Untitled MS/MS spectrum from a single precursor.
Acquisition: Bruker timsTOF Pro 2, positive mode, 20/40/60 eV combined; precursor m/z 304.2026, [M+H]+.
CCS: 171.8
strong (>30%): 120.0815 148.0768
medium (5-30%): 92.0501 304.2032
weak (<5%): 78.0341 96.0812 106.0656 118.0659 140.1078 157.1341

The [M+H]+ assignment implies a neutral mass of 304.2026 - 1.0073 = 303.1953 Da.
Within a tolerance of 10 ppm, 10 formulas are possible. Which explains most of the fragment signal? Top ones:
C10H25N9S -0.1 ppm, 45%
C17H25N3O2 +2.1 ppm, 100%
C12H26ClN7 +5.0 ppm, 54%
C10H22FN9O +7.2 ppm, 47%
C12H23F2N7 -9.8 ppm, 45%
For C17H25N3O2, m/z 140.1078 corresponds to C8H14NO+; C12H26ClN7 offers no such fragment.
Taking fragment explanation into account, C17H25N3O2 ranks highest (+2.1 ppm; RDBE 7).
Explained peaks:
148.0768 C9H10NO+, loss of C8H16N2O
120.0815 C8H10N+, loss of C9H16N2O2
92.0501 C6H6N+, loss of C11H20N2O2
Result: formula C17H25N3O2, SMILES NC(=O)CCC1CCCN(C(=O)CCCc2ccccn2)C1
